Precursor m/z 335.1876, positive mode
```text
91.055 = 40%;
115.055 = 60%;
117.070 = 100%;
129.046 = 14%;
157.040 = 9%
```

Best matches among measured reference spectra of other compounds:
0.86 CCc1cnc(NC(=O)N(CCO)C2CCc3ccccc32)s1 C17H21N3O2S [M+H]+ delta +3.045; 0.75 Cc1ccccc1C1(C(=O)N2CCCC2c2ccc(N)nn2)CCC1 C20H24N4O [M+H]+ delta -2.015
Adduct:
[M+H]+
Formula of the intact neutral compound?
C20H22N4O
Precursor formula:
C20H23N4O+
Annotate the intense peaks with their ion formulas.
157.040 C9H5N2O+; 129.046 C8H5N2+; 117.070 C9H9+; 115.055 C9H7+; 91.055 C7H7+
Which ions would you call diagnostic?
91.055 = benzyl/tropylium
Assigned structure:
CN(C)Cc1ccc(CCNC(=O)c2ccc3nccnc3c2)cc1
Instrument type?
Bruker timsTOF Pro 2
Which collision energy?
60 eV
CCS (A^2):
174.1
